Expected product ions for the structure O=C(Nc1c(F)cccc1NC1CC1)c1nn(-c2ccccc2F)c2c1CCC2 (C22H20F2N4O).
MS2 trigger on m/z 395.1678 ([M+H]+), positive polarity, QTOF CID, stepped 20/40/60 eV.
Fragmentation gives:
minor | 122.041 [C7H5FN+],173.051 [C10H6FN2+],201.082 [C12H10FN2+],259.125
moderate | 135.048,377.158 [C22H19F2N4+],395.169 [C22H21F2N4O+]
major | 229.078 [C13H10FN2O+]
